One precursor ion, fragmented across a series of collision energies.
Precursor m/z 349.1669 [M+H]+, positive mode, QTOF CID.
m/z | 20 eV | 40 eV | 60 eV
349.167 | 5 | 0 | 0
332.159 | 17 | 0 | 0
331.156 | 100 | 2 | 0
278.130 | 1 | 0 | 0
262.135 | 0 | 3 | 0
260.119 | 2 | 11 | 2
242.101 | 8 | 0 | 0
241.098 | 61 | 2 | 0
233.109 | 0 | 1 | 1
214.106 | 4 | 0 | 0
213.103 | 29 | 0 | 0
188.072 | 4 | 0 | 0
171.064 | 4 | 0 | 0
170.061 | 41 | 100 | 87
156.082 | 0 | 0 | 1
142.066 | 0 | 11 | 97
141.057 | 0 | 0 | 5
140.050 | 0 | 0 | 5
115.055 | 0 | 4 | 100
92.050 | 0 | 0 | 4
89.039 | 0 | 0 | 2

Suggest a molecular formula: C20H20N4O2. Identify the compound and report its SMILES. Cc1ccc(NC(=O)CN(C)C(=O)c2cccc3ccc(C)nc23)nc1.
